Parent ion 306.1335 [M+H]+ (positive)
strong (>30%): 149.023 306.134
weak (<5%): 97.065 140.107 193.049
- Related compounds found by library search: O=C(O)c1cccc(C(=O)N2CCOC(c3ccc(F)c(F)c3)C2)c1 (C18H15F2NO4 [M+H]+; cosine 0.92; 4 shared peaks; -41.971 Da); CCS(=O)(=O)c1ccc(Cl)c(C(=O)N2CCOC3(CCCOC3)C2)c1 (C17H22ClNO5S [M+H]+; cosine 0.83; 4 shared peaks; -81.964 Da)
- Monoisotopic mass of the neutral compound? 305.1263
- Composition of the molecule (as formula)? C16H19NO5
- Note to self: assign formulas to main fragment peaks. 193.049 C10H9O4+; 149.023 C8H5O3+; 140.107 C8H14NO+
- SMILES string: O=C(c1ccc2c(c1)OCO2)N1CCOC2(CCOCC2)C1
- Which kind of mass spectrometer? Orbitrap ID-X
- Which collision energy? NCE 20%
